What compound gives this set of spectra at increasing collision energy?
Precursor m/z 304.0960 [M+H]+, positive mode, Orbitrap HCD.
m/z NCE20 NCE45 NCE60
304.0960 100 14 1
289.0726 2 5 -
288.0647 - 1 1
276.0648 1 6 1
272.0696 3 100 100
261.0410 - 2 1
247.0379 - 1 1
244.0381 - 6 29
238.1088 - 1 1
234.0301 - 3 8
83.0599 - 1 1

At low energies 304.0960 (C14H15ClN5O+) dominates the spectrum; 272.0696 (C13H11ClN5+) does so at high energies.
{"fragments": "272.0696 C13H11ClN5+; 244.0381 C11H7ClN5+", "formula": "C14H14ClN5O", "smiles": "CCn1cnc2c(Nc3cc(Cl)ccc3OC)ncnc21"}
